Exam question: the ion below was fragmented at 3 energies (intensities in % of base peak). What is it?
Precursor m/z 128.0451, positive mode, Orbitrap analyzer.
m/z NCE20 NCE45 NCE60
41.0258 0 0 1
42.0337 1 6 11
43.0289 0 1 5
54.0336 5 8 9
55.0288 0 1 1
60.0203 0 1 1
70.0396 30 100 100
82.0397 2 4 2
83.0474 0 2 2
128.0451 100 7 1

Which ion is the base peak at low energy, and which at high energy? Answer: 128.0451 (C4H6N3O2+) and 70.0396 (C2H4N3+), respectively.
Adduct	[M+H]+
Fragments	70.0396 C2H4N3+
Formula	C4H5N3O2
Smiles	c1cn(CC(=O)O)nn1
